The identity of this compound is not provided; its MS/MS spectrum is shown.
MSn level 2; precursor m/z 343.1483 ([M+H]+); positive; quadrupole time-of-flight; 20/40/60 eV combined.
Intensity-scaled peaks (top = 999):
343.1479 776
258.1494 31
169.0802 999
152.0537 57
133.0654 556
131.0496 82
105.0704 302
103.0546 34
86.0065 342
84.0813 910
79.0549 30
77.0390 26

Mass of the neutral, [M+H]+ basis: 343.1483 - 1.0073 = 342.1410 Da
formula_candidates=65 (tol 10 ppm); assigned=C19H22N2O2S; error=+2.4 ppm; rdbe=10
Product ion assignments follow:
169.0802 C8H13N2S+, loss of C11H10O2
152.0537 C8H10NS+, loss of C11H13NO2
133.0654 C9H9O+, loss of C10H14N2OS
131.0496 C9H7O+, loss of C10H16N2OS
105.0704 C8H9+, loss of C11H14N2O2S
86.0065 C3H4NS+, loss of C16H19NO2
84.0813 C5H10N+, loss of C14H13NO2S; tetrahydropyridinium (piperidine type)
Substructures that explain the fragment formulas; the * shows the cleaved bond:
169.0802 *N1CCCCC1c1nccs1
152.0537 *CCCCC(*)c1nccs1
133.0654 *C1CCOc2ccccc21
131.0496 *C1CCOc2ccccc21
So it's O=C(CC1CCOc2ccccc21)N1CCCCC1c1nccs1, which fits C19H22N2O2S.
